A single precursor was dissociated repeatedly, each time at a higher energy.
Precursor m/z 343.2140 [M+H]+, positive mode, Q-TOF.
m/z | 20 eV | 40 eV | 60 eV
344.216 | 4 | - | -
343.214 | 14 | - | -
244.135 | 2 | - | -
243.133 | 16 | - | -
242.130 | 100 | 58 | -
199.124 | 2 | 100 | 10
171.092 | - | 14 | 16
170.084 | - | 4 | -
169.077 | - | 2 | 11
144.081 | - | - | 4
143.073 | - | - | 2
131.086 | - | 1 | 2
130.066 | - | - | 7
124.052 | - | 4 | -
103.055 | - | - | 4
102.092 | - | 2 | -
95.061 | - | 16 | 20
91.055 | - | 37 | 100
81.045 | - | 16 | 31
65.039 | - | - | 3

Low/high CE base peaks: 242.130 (C14H16N3O+) / 91.055 (C7H7+).
- Assign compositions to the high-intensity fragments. 242.130 C14H16N3O+; 199.124 C13H15N2+; 95.061 C5H7N2+; 91.055 C7H7+; 81.045 C4H5N2+
- what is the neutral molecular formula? C19H26N4O2
- Which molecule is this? 2-methyl-N-{[1-(3-phenylpropyl)-1H-imidazol-2-yl]methyl}morpholine-4-carboxamide
- Any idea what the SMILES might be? c1ccccc1CCCn1ccnc1CNC(=O)N1CCOC(C)C1
